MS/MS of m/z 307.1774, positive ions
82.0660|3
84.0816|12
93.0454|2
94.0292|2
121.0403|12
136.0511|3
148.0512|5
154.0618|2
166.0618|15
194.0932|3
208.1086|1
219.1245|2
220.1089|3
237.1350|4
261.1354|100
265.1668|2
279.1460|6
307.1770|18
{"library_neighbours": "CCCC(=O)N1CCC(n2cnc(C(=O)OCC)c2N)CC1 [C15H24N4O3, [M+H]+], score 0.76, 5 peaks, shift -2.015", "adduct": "[M+H]+", "neutral_mass": "306.1692", "candidate_formulas": "C15H22N4O3 (+3.0 ppm), C12H26N4O3S (-8.0 ppm), C10H20F2N8O (-8.8 ppm), C15H25ClF2N2 (+8.8 ppm), C12H23F5N2O (-9.6 ppm); 16 CHNOPSFCl formulas within 10 ppm", "formula": "C15H22N4O3", "fragments": "261.1354 C13H17N4O2+, 166.0618 C7H8N3O2+, 121.0403 C6H5N2O+", "neutral_losses": "C2H6O (ethanol) to 261.1354", "groups": "ester; amide; pyrrolidine; pyrimidine", "smiles": "CCOC(=O)c1cnc(NCC2CCN(C(C)=O)C2)nc1C", "name": "ethyl 2-{[(1-acetylpyrrolidin-3-yl)methyl]amino}-4-methylpyrimidine-5-carboxylate", "instrument": "Bruker timsTOF Pro 2", "collision_energy": "stepped 20/40/60 eV", "ccs": "172.4"}
